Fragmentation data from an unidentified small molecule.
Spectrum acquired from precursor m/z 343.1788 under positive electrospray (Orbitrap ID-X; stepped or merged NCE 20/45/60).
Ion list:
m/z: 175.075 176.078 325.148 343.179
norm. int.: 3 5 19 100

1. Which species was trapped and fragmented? [M+Na]+
2. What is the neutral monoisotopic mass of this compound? 320.1900
3. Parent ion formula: C18H25FN2NaO2+
4. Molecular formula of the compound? C18H25FN2O2
5. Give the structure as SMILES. CC(C)C(=O)NCC(Cc1cccc(F)c1)N1CCCCC1=O
